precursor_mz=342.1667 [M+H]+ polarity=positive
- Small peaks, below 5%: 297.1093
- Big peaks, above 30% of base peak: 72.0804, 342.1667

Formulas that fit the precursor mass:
C16H27N3OS2 (-0.4 ppm), C11H19F4N7O (+2.1 ppm), C13H28NO7P (-2.7 ppm), C14H28ClNO6 (-3.2 ppm), C24H20FN (+4.2 ppm); 23 CHNOPSFCl formulas within 5 ppm
Give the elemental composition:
C16H27N3OS2
Peak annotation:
297.1093 C14H21N2OS2+, 72.0804 C4H10N+
So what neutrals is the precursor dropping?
C2H7N (dimethylamine or ethylamine) to 297.1093
Structure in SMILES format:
n1c(CC(=O)N2CCCC(C)C2C)csc1SCCN(C)C
Instrument:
Orbitrap ID-X
Energy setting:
NCE 20%
